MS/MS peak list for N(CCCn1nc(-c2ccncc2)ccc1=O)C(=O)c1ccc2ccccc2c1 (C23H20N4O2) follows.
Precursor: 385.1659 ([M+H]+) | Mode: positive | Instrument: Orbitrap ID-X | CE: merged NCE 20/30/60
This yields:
big peaks [> 30 %]: 155.049, 385.165
mid-size peaks [5–30 %]: 145.064, 155.060, 214.098, 212.107
